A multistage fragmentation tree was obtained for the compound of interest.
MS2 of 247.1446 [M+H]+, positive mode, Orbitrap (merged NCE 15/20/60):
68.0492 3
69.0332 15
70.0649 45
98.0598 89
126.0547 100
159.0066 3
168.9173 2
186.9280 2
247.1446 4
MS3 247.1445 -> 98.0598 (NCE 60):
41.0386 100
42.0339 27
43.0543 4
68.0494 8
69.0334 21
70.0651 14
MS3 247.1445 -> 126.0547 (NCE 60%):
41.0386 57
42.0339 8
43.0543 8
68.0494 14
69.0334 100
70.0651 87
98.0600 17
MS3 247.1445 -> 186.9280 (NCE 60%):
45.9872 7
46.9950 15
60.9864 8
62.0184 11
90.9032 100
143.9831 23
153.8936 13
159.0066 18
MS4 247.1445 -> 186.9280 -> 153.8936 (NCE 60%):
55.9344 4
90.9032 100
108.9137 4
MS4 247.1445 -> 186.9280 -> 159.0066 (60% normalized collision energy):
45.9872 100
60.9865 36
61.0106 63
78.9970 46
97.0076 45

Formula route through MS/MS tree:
C14H19N2O2+ -(C9H11NO)-> C5H8NO+
C14H19N2O2+ -(C8H11N)-> C6H8NO2+
1. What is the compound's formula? C14H18N2O2
2. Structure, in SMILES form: Cc1cccc(C)c1NC(=O)CN1CCCC1=O
3. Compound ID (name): Nefiracetam
